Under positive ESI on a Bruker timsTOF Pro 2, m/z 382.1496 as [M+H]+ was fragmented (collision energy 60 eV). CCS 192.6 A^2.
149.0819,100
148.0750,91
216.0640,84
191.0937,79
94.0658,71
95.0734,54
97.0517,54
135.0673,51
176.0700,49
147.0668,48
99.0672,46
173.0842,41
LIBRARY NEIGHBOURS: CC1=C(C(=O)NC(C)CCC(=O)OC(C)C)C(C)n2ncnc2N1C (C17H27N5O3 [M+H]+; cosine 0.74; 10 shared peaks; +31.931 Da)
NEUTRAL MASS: 381.1413
CANDIDATE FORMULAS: C17H18F3N5O2 (+2.8 ppm), C11H21ClFN9O3 (-4.4 ppm), C16H28FNO4S2 (-5.4 ppm), C10H23F3N5O5P (+9.0 ppm), C9H17F6N9O (-9.7 ppm); 100 CHNOPSFCl formulas within 10 ppm
FORMULA: C17H18F3N5O2
FRAGMENTS: 216.0640 C10H9F3NO+, 149.0819 C7H9N4+, 148.0750 C9H10NO+
SMILES: CC1=C(C(=O)Nc2ccc(OCC(F)(F)F)cc2)C(C)n2ncnc2N1C
NAME: 4,5,7-trimethyl-N-[4-(2,2,2-trifluoroethoxy)phenyl]-4H,7H-[1,2,4]triazolo[1,5-a]pyrimidine-6-carboxamide
